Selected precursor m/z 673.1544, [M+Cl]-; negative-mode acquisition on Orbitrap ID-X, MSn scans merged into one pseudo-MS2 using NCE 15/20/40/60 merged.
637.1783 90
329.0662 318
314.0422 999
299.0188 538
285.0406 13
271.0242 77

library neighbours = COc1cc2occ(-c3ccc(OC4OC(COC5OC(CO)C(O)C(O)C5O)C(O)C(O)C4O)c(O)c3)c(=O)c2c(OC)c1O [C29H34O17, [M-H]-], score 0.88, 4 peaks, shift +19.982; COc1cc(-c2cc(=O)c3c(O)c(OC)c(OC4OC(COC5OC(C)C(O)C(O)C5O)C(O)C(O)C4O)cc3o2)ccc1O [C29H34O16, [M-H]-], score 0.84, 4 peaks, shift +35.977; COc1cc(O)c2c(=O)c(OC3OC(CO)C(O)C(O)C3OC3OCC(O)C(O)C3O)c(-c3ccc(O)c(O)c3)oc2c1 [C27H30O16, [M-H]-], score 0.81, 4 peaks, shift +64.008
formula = C29H34O16
neutral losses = ClH (hydrogen chloride) to 637.1783
np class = Shikimates and Phenylpropanoids; Flavonoids; Flavonols
name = Ombuoside
smiles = COc1cc(O)c2c(=O)c(OC3OC(COC4OC(C)C(O)C(O)C4O)C(O)C(O)C3O)c(-c3ccc(OC)c(O)c3)oc2c1
